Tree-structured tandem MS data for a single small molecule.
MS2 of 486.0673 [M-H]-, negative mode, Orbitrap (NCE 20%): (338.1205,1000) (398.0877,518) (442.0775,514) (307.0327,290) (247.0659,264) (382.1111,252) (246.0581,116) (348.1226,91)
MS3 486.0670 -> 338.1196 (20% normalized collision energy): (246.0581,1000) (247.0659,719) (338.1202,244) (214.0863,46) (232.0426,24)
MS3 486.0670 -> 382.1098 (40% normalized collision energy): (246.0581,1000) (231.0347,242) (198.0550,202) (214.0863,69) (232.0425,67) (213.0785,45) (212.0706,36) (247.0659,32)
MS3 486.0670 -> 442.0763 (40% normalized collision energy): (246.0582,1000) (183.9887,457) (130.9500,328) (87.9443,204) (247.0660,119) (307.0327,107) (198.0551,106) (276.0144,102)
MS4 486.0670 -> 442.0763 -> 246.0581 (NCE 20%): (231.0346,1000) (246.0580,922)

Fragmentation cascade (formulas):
C23H20NO7S2- -(C2O3S)-> C21H20NO4S-
C23H20NO7S2- -(CO2)-> C22H20NO5S2-
{"formula": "C23H21NO7S2", "smiles": "COc1cc(C2c3sc(=O)[nH]c3SCC2(CC(=O)O)C(=O)O)ccc1OCc1ccccc1"}
